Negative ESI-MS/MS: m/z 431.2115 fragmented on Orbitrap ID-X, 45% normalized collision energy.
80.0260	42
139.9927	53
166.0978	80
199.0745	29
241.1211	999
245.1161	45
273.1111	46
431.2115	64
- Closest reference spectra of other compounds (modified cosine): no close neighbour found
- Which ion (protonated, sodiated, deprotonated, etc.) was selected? [M-H]-
- Formulas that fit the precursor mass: C23H25FN8 (+0.4 ppm), C20H34F2N4S2 (-1.2 ppm), C22H32N4O3S (-1.7 ppm), C22H38ClO4P (-2.0 ppm); 64 CHNOPSFCl formulas within 5 ppm
- Based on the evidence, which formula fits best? C22H32N4O3S
- Precursor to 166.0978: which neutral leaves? C14H19NO2S
- Structure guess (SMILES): CCN(C1CCCCC1)S(=O)(=O)c1ccc(C(=O)Nc2cc(C)nn2C(C)C)cc1
